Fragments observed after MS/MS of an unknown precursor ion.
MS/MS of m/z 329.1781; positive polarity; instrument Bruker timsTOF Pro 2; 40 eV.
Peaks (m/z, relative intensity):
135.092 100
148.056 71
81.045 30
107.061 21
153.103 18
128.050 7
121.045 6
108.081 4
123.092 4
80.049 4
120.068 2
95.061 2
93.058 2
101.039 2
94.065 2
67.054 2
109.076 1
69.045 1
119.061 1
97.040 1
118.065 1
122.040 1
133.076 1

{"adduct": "[M+H]+", "formula": "C18H21FN4O", "smiles": "CC(NCC1CCCOC1c1ccn[nH]1)c1ccc(C#N)c(F)c1", "name": "2-fluoro-4-[1-({[(2R,3S)-2-(1H-pyrazol-5-yl)oxan-3-yl]methyl}amino)ethyl]benzonitrile"}
